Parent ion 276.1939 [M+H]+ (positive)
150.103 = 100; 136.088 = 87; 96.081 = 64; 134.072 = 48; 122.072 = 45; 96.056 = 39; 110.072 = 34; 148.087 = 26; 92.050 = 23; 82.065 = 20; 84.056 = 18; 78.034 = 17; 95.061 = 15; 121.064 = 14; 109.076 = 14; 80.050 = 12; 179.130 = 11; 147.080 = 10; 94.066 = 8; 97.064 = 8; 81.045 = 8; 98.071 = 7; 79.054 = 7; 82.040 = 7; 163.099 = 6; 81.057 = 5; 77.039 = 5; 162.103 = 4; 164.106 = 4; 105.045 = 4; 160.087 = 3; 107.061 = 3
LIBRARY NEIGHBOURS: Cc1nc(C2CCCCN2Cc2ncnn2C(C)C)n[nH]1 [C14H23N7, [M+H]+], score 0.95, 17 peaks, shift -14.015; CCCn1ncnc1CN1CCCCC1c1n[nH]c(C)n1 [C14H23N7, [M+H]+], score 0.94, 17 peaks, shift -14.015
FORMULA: C13H21N7
FRAGMENTS: 150.103 C8H12N3+; 148.087 C8H10N3+; 136.088 C7H10N3+; 134.072 C7H8N3+; 122.072 C6H8N3+; 110.072 C5H8N3+; 96.081 C6H10N+; 96.056 C4H6N3+
RDBE: 7
GROUPS: tertiary amine; piperidine
SMILES: CCn1ncnc1CN1CCCCC1c1n[nH]c(C)n1
NAME: 1-[(1-ethyl-1H-1,2,4-triazol-5-yl)methyl]-2-(5-methyl-1H-1,2,4-triazol-3-yl)piperidine
INSTRUMENT: Bruker timsTOF Pro 2
COLLISION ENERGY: 60 eV
